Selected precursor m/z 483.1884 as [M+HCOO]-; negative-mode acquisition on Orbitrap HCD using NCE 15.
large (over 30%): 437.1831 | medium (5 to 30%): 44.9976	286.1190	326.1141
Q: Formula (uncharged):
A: C23H26N4O5
Q: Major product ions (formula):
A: 437.1831 C23H25N4O5-; 326.1141 C17H16N3O4-; 286.1190 C15H16N3O3-
Q: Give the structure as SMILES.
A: O=C(CCn1c(=O)c2ccccc2n(CC(=O)NC2CCCC2)c1=O)NCc1ccco1
